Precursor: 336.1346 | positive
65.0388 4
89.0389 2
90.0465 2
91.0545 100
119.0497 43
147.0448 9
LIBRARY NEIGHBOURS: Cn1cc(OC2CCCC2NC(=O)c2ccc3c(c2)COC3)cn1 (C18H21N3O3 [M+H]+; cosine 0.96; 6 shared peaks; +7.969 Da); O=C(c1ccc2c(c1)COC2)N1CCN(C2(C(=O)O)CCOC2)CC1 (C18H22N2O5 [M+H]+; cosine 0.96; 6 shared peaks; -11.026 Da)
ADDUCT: [M+H]+
NEUTRAL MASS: 335.1270
CANDIDATE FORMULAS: C19H17N3O3 (+1.0 ppm), C16H18FN3O4 (-2.4 ppm), C14H26ClN3S2 (+4.9 ppm), C10H24Cl2FN5O2 (-5.3 ppm), C15H23ClFNO4 (-7.9 ppm); 60 CHNOPSFCl formulas within 10 ppm
FORMULA: C19H17N3O3
PRECURSOR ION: C19H18N3O3+
FRAGMENTS: 147.0448 C9H7O2+, 119.0497 C8H7O+, 91.0545 C7H7+
DIAGNOSTIC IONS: 91.0545 = benzyl/tropylium
SMILES: O=C(c1ccc2c(c1)COC2)N(C)Cc1nc2ccccc2c(=O)[nH]1
NAME: N-methyl-N-[(4-oxo-3,4-dihydroquinazolin-2-yl)methyl]-1,3-dihydro-2-benzofuran-5-carboxamide
INSTRUMENT: Bruker timsTOF Pro 2
COLLISION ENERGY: 60 eV
CCS: 183.4
